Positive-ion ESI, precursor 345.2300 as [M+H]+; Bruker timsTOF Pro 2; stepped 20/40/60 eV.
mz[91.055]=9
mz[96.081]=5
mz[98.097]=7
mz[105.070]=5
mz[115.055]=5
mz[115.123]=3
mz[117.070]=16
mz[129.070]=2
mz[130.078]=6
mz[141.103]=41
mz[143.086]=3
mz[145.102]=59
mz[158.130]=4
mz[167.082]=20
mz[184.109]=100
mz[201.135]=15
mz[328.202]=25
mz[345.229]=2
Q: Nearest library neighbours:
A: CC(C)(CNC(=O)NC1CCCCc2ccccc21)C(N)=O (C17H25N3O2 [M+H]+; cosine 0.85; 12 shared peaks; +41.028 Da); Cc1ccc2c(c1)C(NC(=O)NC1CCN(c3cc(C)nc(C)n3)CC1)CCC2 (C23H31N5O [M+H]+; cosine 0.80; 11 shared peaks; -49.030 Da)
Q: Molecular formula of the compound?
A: C19H28N4O2
Q: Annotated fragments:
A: 328.202 C19H26N3O2+; 201.135 C8H17N4O2+; 184.109 C8H14N3O2+; 167.082 C8H11N2O2+; 145.102 C11H13+; 141.103 C7H13N2O+; 117.070 C9H9+; 91.055 C7H7+
Q: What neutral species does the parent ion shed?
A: H3N (ammonia) to 328.202
Q: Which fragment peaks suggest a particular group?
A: 91.055 = benzyl/tropylium
Q: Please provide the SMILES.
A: C(N)(=O)NCC1CCCN(C(=O)NC2CCCCc3ccccc32)C1
